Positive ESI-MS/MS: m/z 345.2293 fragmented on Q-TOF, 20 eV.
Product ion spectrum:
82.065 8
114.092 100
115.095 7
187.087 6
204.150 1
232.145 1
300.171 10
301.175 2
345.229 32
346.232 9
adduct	[M+H]+
neutral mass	344.2212
neutral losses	C2H7N (dimethylamine or ethylamine) to 300.171
formula	C19H28N4O2
rdbe	8
smiles	COC1CC(C(=O)N(CCN(C)C)Cc2cccc(C#N)c2)N(C)C1
name	(2S,4S)-N-[(3-cyanophenyl)methyl]-N-[2-(dimethylamino)ethyl]-4-methoxy-1-methylpyrrolidine-2-carboxamide
